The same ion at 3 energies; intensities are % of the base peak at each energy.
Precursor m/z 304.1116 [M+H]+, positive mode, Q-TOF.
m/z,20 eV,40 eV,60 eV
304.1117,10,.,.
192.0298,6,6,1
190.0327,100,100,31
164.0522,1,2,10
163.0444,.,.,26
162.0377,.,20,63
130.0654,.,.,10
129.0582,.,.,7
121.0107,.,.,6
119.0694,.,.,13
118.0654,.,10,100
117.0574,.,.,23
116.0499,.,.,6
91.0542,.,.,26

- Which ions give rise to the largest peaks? 190.0327 C10H8NOS+, 162.0377 C9H8NS+
- Candidate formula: C15H17N3O2S
- Compound: 3,4-dimethyl-N-{[(2R)-5-oxopyrrolidin-2-yl]methyl}thieno[2,3-b]pyridine-2-carboxamide
- Please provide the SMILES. Cc1ccnc2sc(C(=O)NCC3CCC(=O)N3)c(C)c12
